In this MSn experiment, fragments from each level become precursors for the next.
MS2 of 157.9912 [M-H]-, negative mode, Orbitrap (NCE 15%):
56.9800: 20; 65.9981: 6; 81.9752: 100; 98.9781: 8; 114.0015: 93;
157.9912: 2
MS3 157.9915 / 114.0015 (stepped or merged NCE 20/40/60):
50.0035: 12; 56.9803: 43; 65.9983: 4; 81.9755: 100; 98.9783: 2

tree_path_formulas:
C5H4NO3S-, minus CO2 gives C4H4NOS-
{"formula": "C5H5NO3S", "smiles": "COc1cc(C(=O)O)sn1", "name": "3-methoxy-1,2-thiazole-5-carboxylic acid"}
